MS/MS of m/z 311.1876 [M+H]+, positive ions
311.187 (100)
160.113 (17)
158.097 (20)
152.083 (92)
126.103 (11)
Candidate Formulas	C8H23FN10S (-2.8 ppm), C18H22N4O (+3.1 ppm), C14H28ClFN2O2 (-6.5 ppm), C16H32Cl2O (-8.7 ppm); 22 CHNOPSFCl formulas within 10 ppm
Formula	C18H22N4O
Smiles	CCc1cc(NC(=O)C(C)c2cn(C)c3ccccc23)n(C)n1
Name	N-(3-ethyl-1-methyl-1H-pyrazol-5-yl)-2-(1-methyl-1H-indol-3-yl)propanamide
Instrument	Bruker timsTOF Pro 2
Collision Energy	20 eV
Ccs	177.8
